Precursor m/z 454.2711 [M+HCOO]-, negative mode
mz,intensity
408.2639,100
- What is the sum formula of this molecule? C25H35N3O2
- Precursor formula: C26H36N3O4-
- Key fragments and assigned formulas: 408.2639 C25H34N3O2-
- Neutral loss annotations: CH2O2 (formic acid from the adduct) to 408.2639
- How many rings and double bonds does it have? 10
- Molecule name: Zuranolone
- 2D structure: CC1(O)CCC2C(CCC3C2CCC2(C)C(C(=O)Cn4cc(C#N)cn4)CCC32)C1
- Instrument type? Orbitrap ID-X
- CE: NCE 20
